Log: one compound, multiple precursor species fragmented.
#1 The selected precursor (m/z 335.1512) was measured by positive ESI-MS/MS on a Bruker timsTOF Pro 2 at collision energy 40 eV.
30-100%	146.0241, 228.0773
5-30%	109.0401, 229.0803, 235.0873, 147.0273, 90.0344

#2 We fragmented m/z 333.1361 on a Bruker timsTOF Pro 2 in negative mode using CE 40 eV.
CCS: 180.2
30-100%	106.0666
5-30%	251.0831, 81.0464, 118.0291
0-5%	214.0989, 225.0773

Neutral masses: 334.1439 from 335.1512 as [M+H]+, 334.1434 from 333.1361 as [M-H]-.
Question: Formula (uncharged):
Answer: C19H18N4O2
Question: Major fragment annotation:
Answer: from the [M-H]- precursor, 251.0831 C15H11N2O2-; 225.0773 C12H9N4O-; 118.0291 C7H4NO-; 106.0666 C7H8N-; 81.0464 C4H5N2-
Question: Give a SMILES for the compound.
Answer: Cc1cccc(NC(=O)c2ccccc2NC(=O)c2cncn2C)c1
